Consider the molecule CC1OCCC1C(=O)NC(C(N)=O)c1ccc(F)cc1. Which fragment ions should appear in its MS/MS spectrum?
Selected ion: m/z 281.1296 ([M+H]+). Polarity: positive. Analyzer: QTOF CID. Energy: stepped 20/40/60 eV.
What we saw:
abundant (over 30%): m/z 124.0563
less abundant (5 to 30%): m/z 69.0338, 97.0447, 152.0499, 236.1060, 236.1204, 237.1138
low abundance (up to 5%): m/z 72.0812, 151.0909, 152.0584
